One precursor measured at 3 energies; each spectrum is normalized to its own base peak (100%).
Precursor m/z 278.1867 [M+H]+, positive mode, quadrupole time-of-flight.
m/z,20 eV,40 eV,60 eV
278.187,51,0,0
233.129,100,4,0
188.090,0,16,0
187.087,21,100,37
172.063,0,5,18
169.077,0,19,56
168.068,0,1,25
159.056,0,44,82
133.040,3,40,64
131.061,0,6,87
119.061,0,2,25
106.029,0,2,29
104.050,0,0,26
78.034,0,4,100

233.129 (C13H17N2O2+) dominates at low energy and 78.034 (C5H4N+) at high energy.
fragments: 233.129 C13H17N2O2+; 187.087 C11H11N2O+; 172.063 C10H8N2O+; 169.077 C11H9N2+; 168.068 C11H8N2+; 159.056 C9H7N2O+; 133.040 C7H5N2O+; 131.061 C8H7N2+
formula: C15H23N3O2
smiles: CCOC(=O)c1cnccc1N1CCCC(N(C)C)C1
